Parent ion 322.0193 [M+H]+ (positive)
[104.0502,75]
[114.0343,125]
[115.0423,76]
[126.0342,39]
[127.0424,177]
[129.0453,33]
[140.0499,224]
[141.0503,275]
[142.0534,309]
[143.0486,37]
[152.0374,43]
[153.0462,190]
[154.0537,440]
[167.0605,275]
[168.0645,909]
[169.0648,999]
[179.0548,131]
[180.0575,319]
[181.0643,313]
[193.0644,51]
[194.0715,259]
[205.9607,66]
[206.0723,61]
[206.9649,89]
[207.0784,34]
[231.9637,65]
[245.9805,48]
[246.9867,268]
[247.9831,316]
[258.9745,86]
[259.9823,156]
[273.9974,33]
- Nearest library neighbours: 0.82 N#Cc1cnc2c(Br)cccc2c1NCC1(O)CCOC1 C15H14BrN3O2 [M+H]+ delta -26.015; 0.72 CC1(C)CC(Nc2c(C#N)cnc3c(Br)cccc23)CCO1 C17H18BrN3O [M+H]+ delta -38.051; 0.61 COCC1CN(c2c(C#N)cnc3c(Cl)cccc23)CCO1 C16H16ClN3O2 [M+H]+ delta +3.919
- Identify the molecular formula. C13H12BrN3O2
- Formula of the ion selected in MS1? C13H13BrN3O2+
- Main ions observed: 247.9831 C10H7BrN3+; 246.9867 C11H8BrN2+; 180.0575 C11H6N3+; 167.0605 C11H7N2+; 154.0537 C10H6N2+
- What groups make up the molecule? alcohol; nitrile; benzene ring; pyridine; aryl bromide
- Write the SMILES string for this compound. N#Cc1cnc2c(Br)cccc2c1NCC(O)CO
- Which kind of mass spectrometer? Bruker timsTOF Pro 2
- Energy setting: 60 eV
- Collision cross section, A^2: 163.4
